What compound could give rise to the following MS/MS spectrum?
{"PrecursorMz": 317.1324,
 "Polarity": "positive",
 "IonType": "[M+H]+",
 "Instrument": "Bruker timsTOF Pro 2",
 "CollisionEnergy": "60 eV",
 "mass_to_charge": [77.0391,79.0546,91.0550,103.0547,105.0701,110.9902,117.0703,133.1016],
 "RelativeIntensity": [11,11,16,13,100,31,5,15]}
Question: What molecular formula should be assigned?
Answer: C17H20N2O2S
Question: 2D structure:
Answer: CCc1ccc(C(C)NC(=O)CNC(=O)c2cccs2)cc1
Question: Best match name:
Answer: N-[1-(4-ethylphenyl)ethyl]-2-[(thiophen-2-yl)formamido]acetamide
